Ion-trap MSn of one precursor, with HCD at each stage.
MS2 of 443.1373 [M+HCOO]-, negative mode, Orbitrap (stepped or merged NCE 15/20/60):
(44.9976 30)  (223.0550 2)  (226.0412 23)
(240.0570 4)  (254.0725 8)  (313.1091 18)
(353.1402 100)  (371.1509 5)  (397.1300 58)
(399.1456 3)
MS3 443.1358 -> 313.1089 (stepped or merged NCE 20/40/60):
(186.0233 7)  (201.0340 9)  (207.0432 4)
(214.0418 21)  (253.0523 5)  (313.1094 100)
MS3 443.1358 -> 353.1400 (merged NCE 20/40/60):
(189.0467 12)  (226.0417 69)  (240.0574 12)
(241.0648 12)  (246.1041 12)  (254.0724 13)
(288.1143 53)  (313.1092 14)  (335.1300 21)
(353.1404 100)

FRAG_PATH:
C21H20FN4O6- -(C2H2O4)-> C19H18FN4O2-
- Identify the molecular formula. C20H19FN4O4
- Structural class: Quinolines and derivatives / Quinoline carboxylic acids
- Tentative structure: Fc1cc2c(=O)c(C(=O)O)cn(C3CC3)c2c(C#N)c1N1CC2NCCOC2C1
- What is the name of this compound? Finafloxacin
